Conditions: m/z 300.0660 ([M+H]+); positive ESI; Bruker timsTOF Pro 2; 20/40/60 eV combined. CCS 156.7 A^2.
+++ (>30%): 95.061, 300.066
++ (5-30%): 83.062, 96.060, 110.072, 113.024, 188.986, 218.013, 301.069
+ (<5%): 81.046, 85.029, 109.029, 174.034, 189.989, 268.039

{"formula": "C11H13N3O5S", "name": "methyl 5-{[(1-methyl-1H-pyrazol-5-yl)methyl]sulfamoyl}furan-2-carboxylate", "smiles": "COC(=O)c1ccc(S(=O)(=O)NCc2ccnn2C)o1"}
